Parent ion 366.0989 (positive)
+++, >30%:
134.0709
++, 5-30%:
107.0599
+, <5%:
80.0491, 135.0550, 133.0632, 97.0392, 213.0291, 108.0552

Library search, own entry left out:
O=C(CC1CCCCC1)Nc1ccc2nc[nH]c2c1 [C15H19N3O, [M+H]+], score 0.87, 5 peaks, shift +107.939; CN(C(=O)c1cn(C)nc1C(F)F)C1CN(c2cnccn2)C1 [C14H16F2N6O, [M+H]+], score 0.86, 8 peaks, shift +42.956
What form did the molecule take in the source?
[M+H]+
Candidate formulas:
C9H22F2N5O2PS2 (-1.2 ppm), C16H14F3N5S (-1.6 ppm), C10H22ClF2N5OS2 (-1.7 ppm), C13H20F5NOS2 (+2.7 ppm), C11H17F5N3O3P (-3.1 ppm); 58 CHNOPSFCl formulas within 5 ppm
Formula:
C16H14F3N5S
Substructures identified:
benzene ring, thiazole, trifluoromethyl
Translate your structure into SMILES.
CN(c1nc2c(C(F)(F)F)cccc2s1)C1CN(c2cnccn2)C1
Instrument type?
Orbitrap ID-X
Which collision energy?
60% (normalized)
